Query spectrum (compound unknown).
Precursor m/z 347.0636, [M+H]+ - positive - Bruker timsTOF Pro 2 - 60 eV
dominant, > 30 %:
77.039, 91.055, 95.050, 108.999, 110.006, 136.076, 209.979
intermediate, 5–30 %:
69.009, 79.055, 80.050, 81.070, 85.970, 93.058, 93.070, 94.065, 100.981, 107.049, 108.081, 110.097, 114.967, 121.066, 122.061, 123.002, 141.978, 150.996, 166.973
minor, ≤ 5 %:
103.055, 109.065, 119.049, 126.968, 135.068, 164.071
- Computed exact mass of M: 346.0558
- Proposed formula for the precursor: C15H15N4O2S2+
- Assign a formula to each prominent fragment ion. 209.979 C7H4N3OS2+, 136.076 C8H10NO+, 95.050 C6H7O+, 91.055 C7H7+, 77.039 C6H5+
- What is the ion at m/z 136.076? C8H10NO+
- Neutral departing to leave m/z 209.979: C8H11NO
- Which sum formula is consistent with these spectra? C15H14N4O2S2
- What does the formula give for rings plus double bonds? 11
- What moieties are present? urea, furan, thiophene
- What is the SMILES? O=C(Nc1nnc(-c2ccsc2)s1)N1CCCc2occc2C1
